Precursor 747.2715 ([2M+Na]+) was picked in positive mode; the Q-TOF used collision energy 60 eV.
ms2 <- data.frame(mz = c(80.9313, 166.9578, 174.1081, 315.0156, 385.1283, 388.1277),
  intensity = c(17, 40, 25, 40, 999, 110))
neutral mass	362.1413
formula	C17H22N4O3S
precursor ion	C34H44N8NaO6S2+
